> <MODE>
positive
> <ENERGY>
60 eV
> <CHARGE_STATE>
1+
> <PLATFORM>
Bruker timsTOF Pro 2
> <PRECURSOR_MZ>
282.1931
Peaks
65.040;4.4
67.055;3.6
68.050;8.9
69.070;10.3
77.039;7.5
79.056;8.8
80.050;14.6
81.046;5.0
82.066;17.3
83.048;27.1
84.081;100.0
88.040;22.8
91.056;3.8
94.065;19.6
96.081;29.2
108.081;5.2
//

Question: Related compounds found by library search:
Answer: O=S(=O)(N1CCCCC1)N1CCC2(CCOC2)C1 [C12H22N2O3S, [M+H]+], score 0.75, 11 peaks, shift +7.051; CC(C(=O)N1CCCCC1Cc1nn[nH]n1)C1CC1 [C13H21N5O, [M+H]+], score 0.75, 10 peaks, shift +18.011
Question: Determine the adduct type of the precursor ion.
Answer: [M+H]+
Question: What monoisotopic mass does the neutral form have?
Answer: 281.1852
Question: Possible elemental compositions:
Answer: C13H23N5O2 (+2.3 ppm), C11H28N3O3P (-3.6 ppm), C8H24ClN9 (+5.3 ppm), C10H27N5O2S (-9.7 ppm); 7 CHNOPSFCl formulas within 10 ppm
Question: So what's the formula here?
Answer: C13H23N5O2
Question: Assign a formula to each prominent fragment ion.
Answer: 96.081 C6H10N+, 84.081 C5H10N+, 83.048 C5H7O+
Question: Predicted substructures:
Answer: ester; methoxy; secondary amine
Question: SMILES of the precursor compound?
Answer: C=CC(C)C(NCc1nnnn1C(C)(C)C)C(=O)OC
